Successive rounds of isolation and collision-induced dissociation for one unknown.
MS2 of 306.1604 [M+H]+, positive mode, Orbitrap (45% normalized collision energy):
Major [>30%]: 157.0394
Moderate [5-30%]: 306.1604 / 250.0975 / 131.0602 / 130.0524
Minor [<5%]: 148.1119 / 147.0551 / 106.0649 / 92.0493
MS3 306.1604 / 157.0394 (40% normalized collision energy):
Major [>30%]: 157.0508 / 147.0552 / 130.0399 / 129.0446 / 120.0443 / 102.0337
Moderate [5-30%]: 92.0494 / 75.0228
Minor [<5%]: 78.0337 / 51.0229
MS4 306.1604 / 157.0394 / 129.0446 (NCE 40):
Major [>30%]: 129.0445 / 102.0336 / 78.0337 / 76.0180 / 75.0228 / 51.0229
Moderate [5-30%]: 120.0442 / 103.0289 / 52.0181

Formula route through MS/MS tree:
C19H20N3O+, minus C10H15N gives C9H5N2O+, minus CO gives C8H5N2+
FORMULA	C19H19N3O
NAME	N-(4-butylphenyl)quinoxaline-6-carboxamide
SMILES	c1(NC(=O)c2ccc3nccnc3c2)ccc(CCCC)cc1
